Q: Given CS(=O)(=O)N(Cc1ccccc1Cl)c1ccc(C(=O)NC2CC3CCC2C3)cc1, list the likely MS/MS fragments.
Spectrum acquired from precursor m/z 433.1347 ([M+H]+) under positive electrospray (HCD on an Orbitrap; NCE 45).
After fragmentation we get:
67.0540 = 11 "C5H7+" / 95.0852 = 100 "C7H11+" / 125.0150 = 36 "C7H6Cl+" / 227.0493 = 7 / 260.0715 = 16 / 339.0570 = 36 "C15H16ClN2O3S+"
